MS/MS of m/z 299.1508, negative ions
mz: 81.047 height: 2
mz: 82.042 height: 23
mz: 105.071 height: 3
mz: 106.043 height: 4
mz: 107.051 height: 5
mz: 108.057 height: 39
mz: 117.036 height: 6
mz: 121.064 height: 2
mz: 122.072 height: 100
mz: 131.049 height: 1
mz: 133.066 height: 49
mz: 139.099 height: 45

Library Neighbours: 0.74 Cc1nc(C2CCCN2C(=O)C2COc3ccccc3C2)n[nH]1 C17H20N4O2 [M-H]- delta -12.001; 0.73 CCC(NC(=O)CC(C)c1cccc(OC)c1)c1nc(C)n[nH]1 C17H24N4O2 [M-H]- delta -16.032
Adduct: [M-H]-
Neutral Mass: 300.1586
Candidate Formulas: C16H20N4O2 (-1.8 ppm), C13H21FN4O3 (-5.6 ppm), C14H19F3N4 (+6.3 ppm), C15H25ClN2O2 (-7.9 ppm), C10H22F2N4O4 (-9.4 ppm); 25 CHNOPSFCl formulas within 10 ppm
Formula: C16H20N4O2
Fragments: 139.099 C6H11N4-; 133.066 C9H9O-; 122.072 C6H8N3-; 108.057 C5H6N3-; 82.042 C3H4N3-
Groups: amide; benzene ring
Smiles: CCC(NC(=O)C1CCOc2ccccc21)c1nc(C)n[nH]1
Name: N-[1-(3-methyl-1H-1,2,4-triazol-5-yl)propyl]-3,4-dihydro-2H-1-benzopyran-4-carboxamide
Instrument: Bruker timsTOF Pro 2
Collision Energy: 60 eV
Ccs: 177.0
